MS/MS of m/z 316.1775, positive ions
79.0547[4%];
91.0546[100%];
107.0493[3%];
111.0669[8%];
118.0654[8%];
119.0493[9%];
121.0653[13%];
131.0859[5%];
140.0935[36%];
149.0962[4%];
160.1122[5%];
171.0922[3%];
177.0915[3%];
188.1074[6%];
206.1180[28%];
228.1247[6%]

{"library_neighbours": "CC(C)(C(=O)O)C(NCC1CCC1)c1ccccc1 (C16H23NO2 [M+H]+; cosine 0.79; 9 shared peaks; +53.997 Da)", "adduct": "[M+H]+", "formula": "C16H21N5O2", "groups": "carboxylic acid; secondary amine; benzene ring", "smiles": "CC(C)(C(=O)O)C(NCc1nnnn1C1CC1)c1ccccc1", "instrument": "Bruker timsTOF Pro 2", "collision_energy": "stepped 20/40/60 eV", "ccs": "173.1"}
